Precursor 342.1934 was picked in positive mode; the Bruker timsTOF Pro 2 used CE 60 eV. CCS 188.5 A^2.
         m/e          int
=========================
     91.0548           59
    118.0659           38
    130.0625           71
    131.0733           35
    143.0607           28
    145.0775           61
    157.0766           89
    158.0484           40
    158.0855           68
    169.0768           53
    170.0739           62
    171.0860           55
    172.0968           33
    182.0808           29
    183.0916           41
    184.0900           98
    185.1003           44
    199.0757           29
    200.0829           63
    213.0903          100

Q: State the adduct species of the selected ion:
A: [M+H]+
Q: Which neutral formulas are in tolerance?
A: C16H28N3O3P (-2.1 ppm), C18H23N5O2 (+2.8 ppm), C14H31NO6S (-3.2 ppm), C14H28FNO7 (+3.4 ppm), C13H21F2N9 (-7.8 ppm); 32 CHNOPSFCl formulas within 10 ppm
Q: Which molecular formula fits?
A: C18H23N5O2
Q: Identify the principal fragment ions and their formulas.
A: 158.0855 C10H10N2+, 157.0766 C10H9N2+, 130.0625 C4H8N3O2+
Q: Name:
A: N-[1-(4-methylphenyl)-5-propyl-1H-pyrazol-4-yl]-3-oxopiperazine-1-carboxamide
Q: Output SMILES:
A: c1(CCC)c(NC(=O)N2CCNC(=O)C2)cnn1-c1ccc(C)cc1
